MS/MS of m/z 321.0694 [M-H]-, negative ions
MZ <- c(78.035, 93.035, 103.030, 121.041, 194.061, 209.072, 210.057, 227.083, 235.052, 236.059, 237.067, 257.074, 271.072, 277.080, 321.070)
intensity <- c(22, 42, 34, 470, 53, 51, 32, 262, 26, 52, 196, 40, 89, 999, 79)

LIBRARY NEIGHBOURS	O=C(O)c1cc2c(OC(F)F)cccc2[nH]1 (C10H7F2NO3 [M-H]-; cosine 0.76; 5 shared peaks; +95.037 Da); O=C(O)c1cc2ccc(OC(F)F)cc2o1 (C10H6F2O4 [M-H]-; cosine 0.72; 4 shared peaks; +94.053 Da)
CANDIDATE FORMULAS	C15H12F2N2O4 (+0.5 ppm), C9H13F2N6O3P (+3.7 ppm), C11H19F4O2PS (-4.0 ppm), C10H15FN4O5S (+6.1 ppm); 88 CHNOPSFCl formulas within 10 ppm
FORMULA	C15H12F2N2O4
FRAGMENTS	277.080 C14H11F2N2O2-, 227.083 C13H11N2O2-, 121.041 C6H5N2O-
NEUTRAL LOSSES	CO2 (carbon dioxide) to 277.080
SMILES	O=C(NCc1ccccc1OC(F)F)c1ccc(C(=O)O)nc1
INSTRUMENT	Bruker timsTOF Pro 2
COLLISION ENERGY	stepped 20/40/60 eV
CCS	168.0
